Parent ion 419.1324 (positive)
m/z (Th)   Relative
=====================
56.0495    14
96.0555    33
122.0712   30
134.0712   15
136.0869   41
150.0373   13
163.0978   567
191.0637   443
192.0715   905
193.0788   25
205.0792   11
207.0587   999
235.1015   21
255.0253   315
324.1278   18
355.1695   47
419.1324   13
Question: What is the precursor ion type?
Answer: [M+H]+
Question: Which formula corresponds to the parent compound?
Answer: C18H22N6O2S2
Question: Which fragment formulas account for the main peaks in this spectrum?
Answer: 255.0253 C10H11N2O2S2+; 207.0587 C10H11N2OS+; 192.0715 C10H12N2S+; 191.0637 C10H11N2S+; 163.0978 C8H11N4+; 136.0869 C7H10N3+; 96.0555 C4H6N3+
Question: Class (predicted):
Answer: Piperazines
Question: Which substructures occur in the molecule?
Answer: sulfonamide, piperazine, thiazole, pyrimidine
Question: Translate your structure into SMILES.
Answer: Cc1csc(-c2cc(S(=O)(=O)N3CCN(c4ncccn4)CC3)c(C)n2C)n1
Question: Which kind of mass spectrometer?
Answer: Orbitrap ID-X
Question: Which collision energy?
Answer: 30% (normalized)
